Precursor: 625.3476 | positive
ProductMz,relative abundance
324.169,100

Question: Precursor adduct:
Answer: [2M+Na]+
Question: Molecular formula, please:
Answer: C17H23N3O2
Question: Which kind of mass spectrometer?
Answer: Bruker timsTOF Pro 2
Question: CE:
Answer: 20/40/60 eV combined
Question: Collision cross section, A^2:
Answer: 260.2
